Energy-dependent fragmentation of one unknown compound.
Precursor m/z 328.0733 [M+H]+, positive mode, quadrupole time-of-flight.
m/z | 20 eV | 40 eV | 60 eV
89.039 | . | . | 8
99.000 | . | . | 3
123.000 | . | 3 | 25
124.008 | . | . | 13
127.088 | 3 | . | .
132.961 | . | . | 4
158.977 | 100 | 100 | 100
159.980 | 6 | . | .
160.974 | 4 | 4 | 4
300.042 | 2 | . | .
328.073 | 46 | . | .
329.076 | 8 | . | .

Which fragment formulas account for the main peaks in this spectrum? 158.977 C7H5Cl2+, 124.008 C7H5Cl+, 123.000 C7H4Cl+
From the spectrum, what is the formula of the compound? C13H15Cl2N5O
In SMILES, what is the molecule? Clc1ccc(Cn2nnnc2N2CCCOCC2)c(Cl)c1
Identified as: 4-{1-[(2,4-dichlorophenyl)methyl]-1H-1,2,3,4-tetrazol-5-yl}-1,4-oxazepane
